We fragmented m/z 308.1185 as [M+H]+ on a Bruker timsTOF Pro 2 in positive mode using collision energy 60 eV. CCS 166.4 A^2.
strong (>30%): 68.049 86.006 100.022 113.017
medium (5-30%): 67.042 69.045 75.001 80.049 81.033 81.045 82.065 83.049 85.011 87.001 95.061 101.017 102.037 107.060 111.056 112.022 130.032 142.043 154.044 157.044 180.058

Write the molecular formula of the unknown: C13H17N5O2S
State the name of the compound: 3-cyclopropyl-N-{[(2R,5S)-5-(3-methyl-1,2,4-oxadiazol-5-yl)oxolan-2-yl]methyl}-1,2,4-thiadiazol-5-amine
Write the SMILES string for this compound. Cc1noc(C2CCC(CNc3nc(C4CC4)ns3)O2)n1
